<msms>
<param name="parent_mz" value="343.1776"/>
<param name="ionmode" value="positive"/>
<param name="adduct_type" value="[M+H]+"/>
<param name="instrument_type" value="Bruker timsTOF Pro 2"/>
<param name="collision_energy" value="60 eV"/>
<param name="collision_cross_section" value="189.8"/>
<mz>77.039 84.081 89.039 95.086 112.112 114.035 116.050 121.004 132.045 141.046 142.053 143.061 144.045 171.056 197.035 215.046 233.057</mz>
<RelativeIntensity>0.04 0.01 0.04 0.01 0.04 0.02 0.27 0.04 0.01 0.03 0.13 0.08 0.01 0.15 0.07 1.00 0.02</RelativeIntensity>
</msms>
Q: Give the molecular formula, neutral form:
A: C18H22N4O3
Q: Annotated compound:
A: 3-[2-(2-aminoethyl)piperidine-1-carbonyl]-1-phenyl-1H-pyrazole-5-carboxylic acid
Q: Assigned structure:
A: c1(C(=O)N2CCCCC2CCN)cc(C(=O)O)n(-c2ccccc2)n1
